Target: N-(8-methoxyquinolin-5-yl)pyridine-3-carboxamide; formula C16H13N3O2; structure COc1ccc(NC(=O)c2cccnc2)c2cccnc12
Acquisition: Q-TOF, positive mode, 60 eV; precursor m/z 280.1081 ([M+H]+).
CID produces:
> 78.035 0.36 [C5H4N+]
> 104.050 0.08
> 105.047 0.04 [C6H5N2+]
> 106.030 0.12 [C6H4NO+]
> 131.061 0.16 [C8H7N2+]
> 132.047 0.16
> 159.056 1.00 [C9H7N2O+]
Ion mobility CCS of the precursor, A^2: 166.7
